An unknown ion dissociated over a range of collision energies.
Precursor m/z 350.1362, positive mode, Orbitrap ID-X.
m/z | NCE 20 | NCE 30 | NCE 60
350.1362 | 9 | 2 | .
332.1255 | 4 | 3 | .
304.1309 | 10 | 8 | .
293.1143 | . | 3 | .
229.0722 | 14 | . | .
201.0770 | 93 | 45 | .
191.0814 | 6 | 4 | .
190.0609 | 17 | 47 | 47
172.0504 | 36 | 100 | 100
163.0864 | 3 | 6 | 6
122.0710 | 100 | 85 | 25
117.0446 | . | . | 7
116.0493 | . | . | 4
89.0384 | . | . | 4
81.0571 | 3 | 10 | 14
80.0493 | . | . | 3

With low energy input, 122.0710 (C6H8N3+) is the prominent product ion; with high energy input, 172.0504 (C9H6N3O+) is.
Adduct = [M+H]+
Formula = C17H15N7O2
Smiles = Cn1cccc1-c1noc(CNC(=O)c2cnn(-c3ccccc3)n2)n1
